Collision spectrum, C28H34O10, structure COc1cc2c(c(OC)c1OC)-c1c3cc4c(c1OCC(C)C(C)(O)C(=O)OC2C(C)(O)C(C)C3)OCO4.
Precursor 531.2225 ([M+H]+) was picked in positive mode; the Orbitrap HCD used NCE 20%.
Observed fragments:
strong (>30%): 401.1592 [C22H25O7+] 383.1488 [C22H23O6+]
medium (5-30%): 341.1014 85.0642 [C5H9O+] 371.1485 [C21H23O6+] 352.1307 [C21H20O5+] 485.2162 [C27H33O8+] 357.1330
weak (<5%): 451.2475 177.0543 391.2284 353.1372 [C21H21O5+]
